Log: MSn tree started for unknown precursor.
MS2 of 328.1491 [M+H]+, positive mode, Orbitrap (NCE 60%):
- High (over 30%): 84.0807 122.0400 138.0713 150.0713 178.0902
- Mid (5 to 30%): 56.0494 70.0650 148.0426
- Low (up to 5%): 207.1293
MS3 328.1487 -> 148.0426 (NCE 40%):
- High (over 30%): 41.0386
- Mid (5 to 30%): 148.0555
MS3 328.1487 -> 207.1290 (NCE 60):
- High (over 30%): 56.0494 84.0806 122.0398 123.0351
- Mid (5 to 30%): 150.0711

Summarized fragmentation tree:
C15H23FN3O2S+ -(C10H13FN2)-> C5H10NO2S+
C15H23FN3O2S+ -(C3H7NO2S)-> C12H16FN2+
- Which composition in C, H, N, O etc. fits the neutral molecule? C15H22FN3O2S
- Resolved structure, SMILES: O=S(=O)(NCCN1CCN(c2ccc(F)cc2)CC1)C1CC1
